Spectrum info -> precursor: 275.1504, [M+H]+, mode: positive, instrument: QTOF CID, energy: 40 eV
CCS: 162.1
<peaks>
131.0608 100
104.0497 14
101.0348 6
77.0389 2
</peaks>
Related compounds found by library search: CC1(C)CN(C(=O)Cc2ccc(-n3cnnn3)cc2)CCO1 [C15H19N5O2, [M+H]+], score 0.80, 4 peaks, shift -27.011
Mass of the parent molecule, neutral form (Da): 274.1430
Formulas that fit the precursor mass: C6H20ClFN8O (-0.5 ppm), C14H18N4O2 (+0.5 ppm), C13H22O6 (+5.4 ppm), C8H20F2N4O4 (-7.8 ppm); 13 CHNOPSFCl formulas within 10 ppm
Elemental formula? C14H18N4O2
Which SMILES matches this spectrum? CC(C)CNC(=O)NC(=O)CNc1ccccc1C#N
